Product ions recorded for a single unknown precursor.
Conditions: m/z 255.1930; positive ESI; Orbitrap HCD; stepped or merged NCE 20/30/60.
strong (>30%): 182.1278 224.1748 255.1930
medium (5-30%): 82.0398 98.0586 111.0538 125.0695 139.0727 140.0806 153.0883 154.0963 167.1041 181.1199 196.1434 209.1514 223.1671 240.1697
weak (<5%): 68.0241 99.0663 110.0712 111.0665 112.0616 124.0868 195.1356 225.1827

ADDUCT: [M+H]+
FORMULA: C11H22N6O
SMILES: CCCNc1nc(NCCC)nc(N(C)OC)n1
